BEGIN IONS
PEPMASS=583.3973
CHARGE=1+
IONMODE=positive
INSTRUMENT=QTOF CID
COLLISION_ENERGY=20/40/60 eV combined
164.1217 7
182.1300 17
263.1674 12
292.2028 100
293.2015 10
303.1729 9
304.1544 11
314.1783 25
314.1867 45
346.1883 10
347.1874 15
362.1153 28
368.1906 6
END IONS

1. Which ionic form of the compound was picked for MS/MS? [2M+H]+
2. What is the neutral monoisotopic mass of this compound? 291.1947
3. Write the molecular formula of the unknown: C16H25N3O2
4. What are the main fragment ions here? 292.2028 C16H26N3O2+, 182.1300 C9H16N3O+
5. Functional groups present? amide, alcohol, pyrrolidine, pyrazole
6. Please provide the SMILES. Cn1cc(C2CN(C(=O)CCC3CCC3)CC2CO)cn1
